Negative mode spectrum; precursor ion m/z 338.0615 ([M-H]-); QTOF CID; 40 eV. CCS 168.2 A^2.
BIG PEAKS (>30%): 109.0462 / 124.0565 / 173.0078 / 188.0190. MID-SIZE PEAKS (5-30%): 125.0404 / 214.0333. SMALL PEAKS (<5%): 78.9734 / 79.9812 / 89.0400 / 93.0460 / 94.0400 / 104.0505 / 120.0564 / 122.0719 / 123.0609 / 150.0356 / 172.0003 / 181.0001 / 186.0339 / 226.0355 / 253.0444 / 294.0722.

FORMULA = C14H14FN3O4S
SMILES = Cc1ccc(S(=O)(=O)N2CC(c3cc(C(=O)O)[nH]n3)C2)cc1F
